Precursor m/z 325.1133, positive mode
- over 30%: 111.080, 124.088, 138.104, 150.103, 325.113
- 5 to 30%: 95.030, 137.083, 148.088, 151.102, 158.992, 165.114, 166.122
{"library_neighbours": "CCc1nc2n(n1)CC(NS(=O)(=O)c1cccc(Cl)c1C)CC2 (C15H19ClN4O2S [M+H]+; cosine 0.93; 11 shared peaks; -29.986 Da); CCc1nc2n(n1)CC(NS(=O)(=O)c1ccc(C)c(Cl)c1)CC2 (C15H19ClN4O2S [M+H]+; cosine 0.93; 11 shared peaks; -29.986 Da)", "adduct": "[M+H]+", "neutral_mass": "324.1056", "formula": "C14H17FN4O2S", "fragments": "158.992 C6H4FO2S+; 95.030 C6H4F+", "smiles": "CCc1nc2n(n1)CC(NS(=O)(=O)c1cccc(F)c1)CC2", "instrument": "Bruker timsTOF Pro 2", "collision_energy": "40 eV", "ccs": "173.2"}
